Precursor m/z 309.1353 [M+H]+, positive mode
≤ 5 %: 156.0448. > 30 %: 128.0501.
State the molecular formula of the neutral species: C17H16N4O2. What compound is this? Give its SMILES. CN(Cc1noc(C2CC2)n1)C(=O)c1ccc2ccccc2n1. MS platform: Bruker timsTOF Pro 2. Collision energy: 40 eV. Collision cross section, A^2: 170.5.
